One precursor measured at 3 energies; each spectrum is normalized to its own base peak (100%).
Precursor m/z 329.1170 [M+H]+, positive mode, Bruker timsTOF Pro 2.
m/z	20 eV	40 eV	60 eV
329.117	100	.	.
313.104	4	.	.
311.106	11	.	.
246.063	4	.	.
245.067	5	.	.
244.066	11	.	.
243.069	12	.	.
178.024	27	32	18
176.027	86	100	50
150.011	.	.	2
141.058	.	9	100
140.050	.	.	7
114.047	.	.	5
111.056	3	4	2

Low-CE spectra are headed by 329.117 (C17H18ClN4O+); high-CE spectra are headed by 141.058 (C10H7N+).
FRAGMENTS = 311.106 C17H16ClN4+; 243.069 C14H12ClN2+; 176.027 C10H7ClN+; 141.058 C10H7N+
FORMULA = C17H17ClN4O
SMILES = OC1CC(NCc2ccc(Cl)c3cccnc23)C1n1cccn1
